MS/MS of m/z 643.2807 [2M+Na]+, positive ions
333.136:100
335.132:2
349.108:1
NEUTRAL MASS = 310.1463
FORMULA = C14H22N4O2S
INSTRUMENT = Bruker timsTOF Pro 2
COLLISION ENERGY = 20/40/60 eV combined
CCS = 249.0
